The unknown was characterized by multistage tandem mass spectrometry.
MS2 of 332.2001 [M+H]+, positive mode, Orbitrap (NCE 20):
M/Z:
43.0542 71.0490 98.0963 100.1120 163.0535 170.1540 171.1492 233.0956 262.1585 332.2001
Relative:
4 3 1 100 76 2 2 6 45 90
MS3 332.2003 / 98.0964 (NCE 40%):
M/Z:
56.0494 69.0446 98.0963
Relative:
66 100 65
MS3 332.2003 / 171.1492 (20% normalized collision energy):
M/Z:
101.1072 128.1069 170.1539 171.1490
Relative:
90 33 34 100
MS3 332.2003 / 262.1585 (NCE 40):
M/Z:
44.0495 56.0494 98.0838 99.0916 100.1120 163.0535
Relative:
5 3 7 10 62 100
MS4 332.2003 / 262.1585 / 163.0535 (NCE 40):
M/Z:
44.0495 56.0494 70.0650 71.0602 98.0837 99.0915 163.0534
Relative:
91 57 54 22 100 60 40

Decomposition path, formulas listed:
C15H30N3O3S+, minus C9H18N2O3S gives C6H12N+
C15H30N3O3S+, minus C6H11NO2S gives C9H19N2O+
C15H30N3O3S+, minus C4H6O gives C11H24N3O2S+, minus C6H13N gives C5H11N2O2S+
What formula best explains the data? C15H29N3O3S
Annotation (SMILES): CC(C)C(=O)N1CCCN(S(=O)(=O)N2CCCCC2C)CC1
